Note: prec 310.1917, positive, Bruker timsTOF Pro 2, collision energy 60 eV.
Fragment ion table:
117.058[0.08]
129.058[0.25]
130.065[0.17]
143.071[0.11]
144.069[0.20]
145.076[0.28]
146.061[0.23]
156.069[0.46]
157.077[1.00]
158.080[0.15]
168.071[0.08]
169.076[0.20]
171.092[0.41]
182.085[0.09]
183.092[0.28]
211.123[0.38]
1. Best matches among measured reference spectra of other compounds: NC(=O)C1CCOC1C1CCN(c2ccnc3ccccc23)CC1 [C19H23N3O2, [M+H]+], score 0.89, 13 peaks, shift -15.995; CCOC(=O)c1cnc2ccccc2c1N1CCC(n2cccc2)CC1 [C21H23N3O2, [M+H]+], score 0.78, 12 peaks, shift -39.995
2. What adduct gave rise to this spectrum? [M+H]+
3. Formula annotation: C19H23N3O
4. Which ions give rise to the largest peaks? 211.123 C14H15N2+; 183.092 C12H11N2+; 171.092 C11H11N2+; 157.077 C10H9N2+; 156.069 C10H8N2+
5. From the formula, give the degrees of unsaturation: 10
6. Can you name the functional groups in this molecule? amide, benzene ring, pyridine, piperidine
7. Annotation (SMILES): O=C(NCC1CC1)C1CCCN(c2ccnc3ccccc23)C1
8. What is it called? N-(cyclopropylmethyl)-1-(quinolin-4-yl)piperidine-3-carboxamide
